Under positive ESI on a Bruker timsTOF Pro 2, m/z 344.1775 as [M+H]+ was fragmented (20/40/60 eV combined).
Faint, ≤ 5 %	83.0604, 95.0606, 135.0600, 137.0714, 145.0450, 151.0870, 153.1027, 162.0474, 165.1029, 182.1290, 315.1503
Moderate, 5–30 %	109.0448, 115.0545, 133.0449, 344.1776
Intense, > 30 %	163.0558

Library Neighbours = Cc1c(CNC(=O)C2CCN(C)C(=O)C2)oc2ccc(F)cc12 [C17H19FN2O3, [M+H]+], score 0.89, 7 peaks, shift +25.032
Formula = C19H22FN3O2
Fragments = 163.0558 C10H8FO+, 115.0545 C9H7+, 109.0448 C7H6F+
Smiles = Cc1c(CNCC2CCOC2c2ccnn2C)oc2ccc(F)cc12
Name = [(5-fluoro-3-methyl-1-benzofuran-2-yl)methyl]({[(2R,3S)-2-(1-methyl-1H-pyrazol-5-yl)oxolan-3-yl]methyl})amine
